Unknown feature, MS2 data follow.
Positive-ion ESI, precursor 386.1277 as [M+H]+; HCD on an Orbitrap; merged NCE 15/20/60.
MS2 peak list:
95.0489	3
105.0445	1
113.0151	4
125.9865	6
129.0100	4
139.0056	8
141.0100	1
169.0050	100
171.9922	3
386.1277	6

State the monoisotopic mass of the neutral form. 385.1193
What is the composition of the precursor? C20H21ClN3O3+
Product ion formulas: 169.0050 C8H6ClO2+; 125.9865 C6H3ClO+; 113.0151 C6H6Cl+
What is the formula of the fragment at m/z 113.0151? C6H6Cl+
What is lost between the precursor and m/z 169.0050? C12H15N3O
Formula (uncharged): C20H20ClN3O3
Unsaturation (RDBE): 12
Q: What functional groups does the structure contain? amide, methoxy, benzene ring, aryl chloride
What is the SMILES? COc1ccc(Cl)cc1C(=O)N(Cc1nc(-c2ccccc2)no1)C(C)C
